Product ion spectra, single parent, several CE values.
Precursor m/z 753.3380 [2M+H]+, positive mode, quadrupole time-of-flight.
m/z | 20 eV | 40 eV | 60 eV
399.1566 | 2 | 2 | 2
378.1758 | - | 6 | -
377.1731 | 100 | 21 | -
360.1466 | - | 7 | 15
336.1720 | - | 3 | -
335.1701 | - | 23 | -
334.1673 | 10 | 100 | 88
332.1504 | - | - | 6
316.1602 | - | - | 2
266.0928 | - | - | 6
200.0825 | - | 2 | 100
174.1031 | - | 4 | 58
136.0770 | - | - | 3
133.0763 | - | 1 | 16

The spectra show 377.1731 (C20H21N6O2+) as the strongest signal at low energy, with 200.0825 (C11H10N3O+) taking its place at high energy.
Can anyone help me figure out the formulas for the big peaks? 377.1731 C20H21N6O2+, 360.1466 C20H18N5O2+, 334.1673 C19H20N5O+, 200.0825 C11H10N3O+, 174.1031 C10H12N3+, 133.0763 C8H9N2+. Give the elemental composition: C20H20N6O2. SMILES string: CCc1c(C(=O)Nc2ccc3c(c2)N(C(N)=O)CC3)cnn1-c1ccccn1.
